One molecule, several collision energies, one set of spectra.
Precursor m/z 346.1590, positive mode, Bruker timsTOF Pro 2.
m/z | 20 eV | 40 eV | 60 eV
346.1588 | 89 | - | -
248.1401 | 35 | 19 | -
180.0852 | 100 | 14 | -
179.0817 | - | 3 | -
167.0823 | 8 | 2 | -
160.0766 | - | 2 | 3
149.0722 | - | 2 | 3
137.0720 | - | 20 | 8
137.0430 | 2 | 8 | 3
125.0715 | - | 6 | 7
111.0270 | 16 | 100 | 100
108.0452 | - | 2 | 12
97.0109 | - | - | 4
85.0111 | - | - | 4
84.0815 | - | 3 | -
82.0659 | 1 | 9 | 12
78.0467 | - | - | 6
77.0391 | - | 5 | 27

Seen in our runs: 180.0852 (C10H14NS+) tops the low-energy scan, 111.0270 (C6H7S+) tops the high-energy scan.
What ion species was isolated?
[M+H]+
State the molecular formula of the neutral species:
C18H23N3O2S
Structure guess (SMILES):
CC(=O)NCc1cc(OC2CCN(CCc3cccs3)C2)ccn1
